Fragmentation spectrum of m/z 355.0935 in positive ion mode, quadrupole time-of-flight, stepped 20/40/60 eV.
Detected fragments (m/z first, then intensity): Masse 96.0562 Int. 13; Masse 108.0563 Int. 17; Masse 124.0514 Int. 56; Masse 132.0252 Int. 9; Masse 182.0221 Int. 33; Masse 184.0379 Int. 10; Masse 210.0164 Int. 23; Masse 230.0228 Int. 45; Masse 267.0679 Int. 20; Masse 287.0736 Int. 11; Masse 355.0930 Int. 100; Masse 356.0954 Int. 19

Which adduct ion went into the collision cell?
[M+H]+
Anyone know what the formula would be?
C14H10F4N6O
SMILES:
c1(C(F)(F)F)c(C(=O)Nc2cnn(C)c2)nnn1-c1ccc(F)cc1
